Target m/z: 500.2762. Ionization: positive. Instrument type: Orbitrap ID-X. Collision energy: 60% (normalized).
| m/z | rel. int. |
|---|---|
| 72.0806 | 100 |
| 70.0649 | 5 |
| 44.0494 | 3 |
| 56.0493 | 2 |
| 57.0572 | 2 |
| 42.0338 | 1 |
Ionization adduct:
[M+H]+
Top-ranked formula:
C28H33N7O2
Compound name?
osimertinib
Proposed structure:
C=CC(=O)Nc1cc(Nc2nccc(-c3cn(C)c4ccccc34)n2)c(OC)cc1N(C)CCN(C)C
